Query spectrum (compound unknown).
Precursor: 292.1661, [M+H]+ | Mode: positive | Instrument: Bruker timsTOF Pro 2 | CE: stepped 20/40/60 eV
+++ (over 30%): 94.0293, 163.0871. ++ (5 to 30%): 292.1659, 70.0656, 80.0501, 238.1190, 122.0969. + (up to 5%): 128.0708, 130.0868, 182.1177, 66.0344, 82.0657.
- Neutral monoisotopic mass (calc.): 291.1583
- Formula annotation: C15H21N3O3
- Unsaturation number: 7
- Please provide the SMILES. O=C(O)CN(CC1CC1)C1CC(NC(=O)c2ccc[nH]2)C1
